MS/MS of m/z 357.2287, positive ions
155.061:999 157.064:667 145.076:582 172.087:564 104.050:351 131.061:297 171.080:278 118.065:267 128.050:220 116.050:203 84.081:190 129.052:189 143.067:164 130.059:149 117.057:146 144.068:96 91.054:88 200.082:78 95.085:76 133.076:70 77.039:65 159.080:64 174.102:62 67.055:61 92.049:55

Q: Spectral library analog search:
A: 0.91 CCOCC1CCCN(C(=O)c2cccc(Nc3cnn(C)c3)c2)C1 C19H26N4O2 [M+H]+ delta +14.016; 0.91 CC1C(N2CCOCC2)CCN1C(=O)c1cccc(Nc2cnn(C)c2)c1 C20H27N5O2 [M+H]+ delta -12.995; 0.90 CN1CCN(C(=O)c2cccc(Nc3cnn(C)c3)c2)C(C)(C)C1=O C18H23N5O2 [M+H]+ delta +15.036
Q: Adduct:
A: [M+H]+
Q: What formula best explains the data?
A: C20H28N4O2
Q: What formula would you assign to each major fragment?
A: 172.087 C10H10N3+, 157.064 C11H9O+, 155.061 C10H7N2+, 145.076 C9H9N2+, 104.050 C7H6N+
Q: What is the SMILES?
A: CCN(C(=O)c1cccc(Nc2cnn(C)c2)c1)C1CCOC(C)(C)C1
Q: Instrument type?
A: Bruker timsTOF Pro 2
Q: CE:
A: 60 eV
Q: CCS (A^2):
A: 187.2
